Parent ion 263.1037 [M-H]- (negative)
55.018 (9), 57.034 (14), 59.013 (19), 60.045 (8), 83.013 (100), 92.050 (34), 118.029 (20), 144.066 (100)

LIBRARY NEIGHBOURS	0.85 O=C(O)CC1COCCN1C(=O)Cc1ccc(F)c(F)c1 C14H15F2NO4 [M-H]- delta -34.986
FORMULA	C13H16N2O4
FRAGMENTS	144.066 C6H10NO3-, 92.050 C6H6N-, 83.013 C4H3O2-
DIAGNOSTIC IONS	59.013 = acetate or sugar cross-ring ion
GROUPS	carboxylic acid; amide; pyridine; morpholine
SMILES	O=C(O)CC1COCCN1C(=O)Cc1ccncc1
INSTRUMENT	Orbitrap ID-X
COLLISION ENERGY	NCE 60
